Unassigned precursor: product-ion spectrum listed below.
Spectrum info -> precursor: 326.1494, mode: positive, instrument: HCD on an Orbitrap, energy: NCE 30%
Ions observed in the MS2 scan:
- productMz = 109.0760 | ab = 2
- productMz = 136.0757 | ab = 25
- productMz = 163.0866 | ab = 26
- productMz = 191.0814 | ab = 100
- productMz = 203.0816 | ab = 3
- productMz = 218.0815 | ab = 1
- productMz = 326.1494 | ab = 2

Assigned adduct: [M+H]+. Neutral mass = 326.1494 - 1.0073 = 325.1421 Da.
Within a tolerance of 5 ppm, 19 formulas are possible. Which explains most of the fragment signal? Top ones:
C13H20ClN7O +1.0 ppm, 35%
C12H20N7O2P +1.6 ppm, 99%
C18H19N3O3 -1.6 ppm, 100%
C9H21FN7O3P -1.9 ppm, 83%
C11H16FN9O2 +3.2 ppm, 99%
The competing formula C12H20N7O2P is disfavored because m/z 218.0815, explained by C18H19N3O3 as C12H12NO3+, is not a subformula ion of it.
Consensus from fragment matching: C18H19N3O3 (-1.6 ppm error, RDBE 11).
Fragments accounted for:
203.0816 C11H11N2O2+, loss of C7H9NO
191.0814 C10H11N2O2+, loss of C8H9NO
163.0866 C9H11N2O+, loss of C9H9NO2
136.0757 C8H10NO+, loss of C10H10N2O2
Annotation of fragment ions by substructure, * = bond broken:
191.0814 *C(=O)CC(*)C(=O)Nc1cc(C)ccn1
136.0757 *CN(*)c1ccc(OC)cc1
The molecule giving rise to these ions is COc1ccc(N2CC(C(=O)Nc3cc(C)ccn3)CC2=O)cc1 (C18H19N3O3).
